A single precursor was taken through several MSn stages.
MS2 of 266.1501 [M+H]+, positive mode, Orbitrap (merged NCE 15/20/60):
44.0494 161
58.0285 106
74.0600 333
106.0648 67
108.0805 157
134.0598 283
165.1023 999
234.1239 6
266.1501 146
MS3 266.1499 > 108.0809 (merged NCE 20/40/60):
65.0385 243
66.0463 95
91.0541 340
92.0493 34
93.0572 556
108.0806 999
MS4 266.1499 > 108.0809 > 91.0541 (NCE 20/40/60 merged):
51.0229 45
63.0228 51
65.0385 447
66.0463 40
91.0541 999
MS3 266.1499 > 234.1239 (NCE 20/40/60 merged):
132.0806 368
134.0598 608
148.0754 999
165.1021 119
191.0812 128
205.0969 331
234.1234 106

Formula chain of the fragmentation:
C13H20N3O3+ -(C6H10N2O3)-> C7H10N+ -(H3N)-> C7H7+
C13H20N3O3+ -(CH4O)-> C12H16N3O2+
{"formula": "C13H19N3O3", "smiles": "CNC(=O)c1ccc(NC(=O)C(N)COC)c(C)c1"}
